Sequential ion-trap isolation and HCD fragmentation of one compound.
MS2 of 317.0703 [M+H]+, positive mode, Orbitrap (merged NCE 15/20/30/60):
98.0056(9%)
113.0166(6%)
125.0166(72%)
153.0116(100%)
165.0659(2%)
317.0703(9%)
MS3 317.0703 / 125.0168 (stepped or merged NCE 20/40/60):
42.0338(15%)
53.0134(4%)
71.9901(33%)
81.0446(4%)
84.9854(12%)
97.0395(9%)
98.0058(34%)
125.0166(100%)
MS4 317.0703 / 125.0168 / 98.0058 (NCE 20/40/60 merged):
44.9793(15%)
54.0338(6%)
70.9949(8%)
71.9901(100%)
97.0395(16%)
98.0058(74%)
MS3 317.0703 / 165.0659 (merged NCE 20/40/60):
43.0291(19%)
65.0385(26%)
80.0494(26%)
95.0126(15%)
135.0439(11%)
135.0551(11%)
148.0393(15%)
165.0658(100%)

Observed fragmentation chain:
C14H13N4O3S+, minus C9H8N2O3 gives C5H5N2S+, minus CHN gives C4H4NS+
C14H13N4O3S+, minus C6H4N2OS gives C8H9N2O2+
- Best-fit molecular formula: C14H12N4O3S
- Suggested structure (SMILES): c12ccc(C=NNC(=O)CSc3ncccn3)cc1OCO2
- Name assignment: N'-(1,3-benzodioxol-5-ylmethylene)-2-(2-pyrimidinylsulfanyl)acetohydrazide
